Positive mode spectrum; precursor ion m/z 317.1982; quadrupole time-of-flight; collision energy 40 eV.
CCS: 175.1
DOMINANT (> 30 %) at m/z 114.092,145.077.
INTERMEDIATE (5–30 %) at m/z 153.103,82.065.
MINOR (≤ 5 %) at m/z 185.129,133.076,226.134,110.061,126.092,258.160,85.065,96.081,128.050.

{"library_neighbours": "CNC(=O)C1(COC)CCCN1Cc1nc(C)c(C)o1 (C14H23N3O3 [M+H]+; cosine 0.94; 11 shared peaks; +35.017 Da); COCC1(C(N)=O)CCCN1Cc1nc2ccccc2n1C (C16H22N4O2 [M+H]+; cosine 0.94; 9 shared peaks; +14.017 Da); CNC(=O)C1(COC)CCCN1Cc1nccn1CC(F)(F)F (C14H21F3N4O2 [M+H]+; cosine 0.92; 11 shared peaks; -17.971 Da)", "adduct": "[M+H]+", "candidate_formulas": "C17H24N4O2 (+3.2 ppm), C10H21FN10O (+8.0 ppm), C14H25F5N2 (-9.1 ppm); 19 CHNOPSFCl formulas within 10 ppm", "formula": "C17H24N4O2", "fragments": "153.103 C8H13N2O+; 145.077 C9H9N2+; 114.092 C6H12NO+", "rdbe": "8", "smiles": "CNC(=O)C1(COC)CCCN1Cc1nc2ccccc2n1C"}
